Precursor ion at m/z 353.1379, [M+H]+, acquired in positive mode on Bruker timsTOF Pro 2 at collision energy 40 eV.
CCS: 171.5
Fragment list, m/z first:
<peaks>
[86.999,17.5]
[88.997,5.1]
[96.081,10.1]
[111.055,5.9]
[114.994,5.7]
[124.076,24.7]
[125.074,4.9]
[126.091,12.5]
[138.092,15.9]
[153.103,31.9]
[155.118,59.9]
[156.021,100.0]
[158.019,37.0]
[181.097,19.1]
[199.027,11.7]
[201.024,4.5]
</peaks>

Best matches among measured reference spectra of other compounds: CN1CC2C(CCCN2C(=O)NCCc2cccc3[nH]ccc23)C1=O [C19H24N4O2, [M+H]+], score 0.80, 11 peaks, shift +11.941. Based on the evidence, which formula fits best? C16H21ClN4O3. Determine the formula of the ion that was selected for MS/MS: C16H22ClN4O3+. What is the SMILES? COc1ncc(CNC(=O)N2CCCC3C(=O)N(C)CC32)cc1Cl.
